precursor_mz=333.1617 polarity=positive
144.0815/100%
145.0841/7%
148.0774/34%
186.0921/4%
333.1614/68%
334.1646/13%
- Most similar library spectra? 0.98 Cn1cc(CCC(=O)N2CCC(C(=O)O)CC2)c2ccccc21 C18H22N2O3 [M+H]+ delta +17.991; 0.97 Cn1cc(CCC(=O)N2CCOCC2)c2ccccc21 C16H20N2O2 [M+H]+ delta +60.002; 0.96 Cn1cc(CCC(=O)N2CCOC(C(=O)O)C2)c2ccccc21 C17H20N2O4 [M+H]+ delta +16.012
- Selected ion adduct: [M+H]+
- What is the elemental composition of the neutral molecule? C18H21FN2O3
- What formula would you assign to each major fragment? 186.0921 C9H13FNO2+, 148.0774 C6H11FNO2+, 144.0815 C7H11FNO+
- What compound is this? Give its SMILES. Cn1cc(CCC(=O)N2CCC(C(F)C(=O)O)C2)c2ccccc21
- Which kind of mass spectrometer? Bruker timsTOF Pro 2
- Collision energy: 20 eV
- CCS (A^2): 174.8
